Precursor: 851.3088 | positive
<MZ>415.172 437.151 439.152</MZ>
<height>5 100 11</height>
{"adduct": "[2M+Na]+", "neutral_mass": "414.1613", "formula": "C22H26N2O4S", "instrument": "Bruker timsTOF Pro 2", "collision_energy": "stepped 20/40/60 eV", "ccs": "278.8"}
